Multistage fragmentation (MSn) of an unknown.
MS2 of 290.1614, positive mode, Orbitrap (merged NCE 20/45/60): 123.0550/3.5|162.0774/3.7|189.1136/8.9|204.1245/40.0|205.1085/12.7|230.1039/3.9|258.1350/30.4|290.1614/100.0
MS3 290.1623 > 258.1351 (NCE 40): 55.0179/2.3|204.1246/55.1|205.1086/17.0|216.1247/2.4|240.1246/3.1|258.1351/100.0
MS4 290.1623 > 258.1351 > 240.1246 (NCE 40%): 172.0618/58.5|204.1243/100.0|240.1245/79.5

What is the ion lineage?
C14H20N5O2+ -(CH4O)-> C13H16N5O+ -(H2O)-> C13H14N5+
- Ion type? [M+H]+
- What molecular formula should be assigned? C14H19N5O2
- Structure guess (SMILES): COCCc1nc(-c2cnc(C3CCCC3)nc2N)no1
